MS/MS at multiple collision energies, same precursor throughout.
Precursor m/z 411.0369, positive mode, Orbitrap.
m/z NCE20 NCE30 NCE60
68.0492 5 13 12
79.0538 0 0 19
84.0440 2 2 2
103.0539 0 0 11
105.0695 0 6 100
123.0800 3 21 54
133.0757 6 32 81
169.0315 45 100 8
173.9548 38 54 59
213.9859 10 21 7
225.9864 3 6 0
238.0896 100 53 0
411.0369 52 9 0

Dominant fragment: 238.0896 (C12H16NO2S+) at low energy, 105.0695 (C8H9+) at high energy.
- What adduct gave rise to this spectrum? [M+H]+
- Identify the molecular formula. C17H19BrN2O3S
- What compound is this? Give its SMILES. Cc1ccc(S(=O)(=O)N2CCC(Oc3ncccc3Br)C2)cc1C
